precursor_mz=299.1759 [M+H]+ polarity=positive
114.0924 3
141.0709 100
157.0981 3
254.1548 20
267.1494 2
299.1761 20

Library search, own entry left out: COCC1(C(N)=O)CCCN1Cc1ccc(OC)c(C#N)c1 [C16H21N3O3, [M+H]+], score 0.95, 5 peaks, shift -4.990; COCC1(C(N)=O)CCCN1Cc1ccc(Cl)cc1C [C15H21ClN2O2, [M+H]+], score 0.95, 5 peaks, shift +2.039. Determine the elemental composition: C18H22N2O2. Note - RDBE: 9. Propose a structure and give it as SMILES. COCC1(C(N)=O)CCCN1Cc1ccc2ccccc2c1. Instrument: Bruker timsTOF Pro 2. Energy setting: 20 eV. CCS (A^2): 172.4.
